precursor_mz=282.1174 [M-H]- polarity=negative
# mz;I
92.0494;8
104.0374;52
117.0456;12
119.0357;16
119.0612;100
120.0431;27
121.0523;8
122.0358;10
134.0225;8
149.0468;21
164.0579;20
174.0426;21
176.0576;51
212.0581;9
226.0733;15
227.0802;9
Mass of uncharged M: 283.1245
Candidate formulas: C12H15F2N5O (+0.7 ppm), C11H22FNO4S (-2.4 ppm), C11H19F2NO5 (+5.5 ppm), C7H18FN7O2S (+7.1 ppm); 18 CHNOPSFCl formulas within 10 ppm
Give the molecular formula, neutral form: C12H15F2N5O
In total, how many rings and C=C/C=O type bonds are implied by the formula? 7
Structure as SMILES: CC1CN(c2nc3c(cnn3C)c(=O)[nH]2)CCC1(F)F
Instrument: Bruker timsTOF Pro 2
CE: 60 eV
Collision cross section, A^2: 163.3
